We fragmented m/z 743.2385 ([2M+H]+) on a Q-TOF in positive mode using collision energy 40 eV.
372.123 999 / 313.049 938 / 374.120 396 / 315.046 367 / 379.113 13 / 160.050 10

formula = C18H18ClN5O2
smiles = O=C(Nc1ccc(C(=O)NCCC)c(Cl)c1)c1cnc2n[nH]c(C)c2c1
